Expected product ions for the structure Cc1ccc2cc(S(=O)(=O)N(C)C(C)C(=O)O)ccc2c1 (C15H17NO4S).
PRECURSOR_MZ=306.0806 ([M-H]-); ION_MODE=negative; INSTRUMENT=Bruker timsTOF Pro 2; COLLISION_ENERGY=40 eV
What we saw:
over 30%: 141.0705 [C11H9-] / 170.0978 / 205.0330 [C11H9O2S-]. 5 to 30%: 157.0657 / 234.0599 [C12H12NO2S-]. up to 5%: 168.0814 / 188.0300 [C11H8OS-].
